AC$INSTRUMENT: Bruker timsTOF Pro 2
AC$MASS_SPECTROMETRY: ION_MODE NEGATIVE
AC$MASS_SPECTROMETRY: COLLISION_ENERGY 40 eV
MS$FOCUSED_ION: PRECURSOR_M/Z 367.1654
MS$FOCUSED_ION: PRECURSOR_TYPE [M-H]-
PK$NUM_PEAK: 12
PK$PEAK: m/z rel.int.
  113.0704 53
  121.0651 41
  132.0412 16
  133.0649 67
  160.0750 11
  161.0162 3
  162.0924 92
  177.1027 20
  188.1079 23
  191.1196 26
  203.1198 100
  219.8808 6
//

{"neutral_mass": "368.1736", "formula": "C21H24N2O4", "fragments": "191.1196 C11H15N2O-, 162.0924 C10H12NO-, 133.0649 C9H9O-, 121.0651 C8H9O-, 113.0704 C5H9N2O-", "smiles": "Cc1ccc2c(c1)CN(C(C)C(=O)NCc1ccc(C(=O)O)cc1)CCO2"}
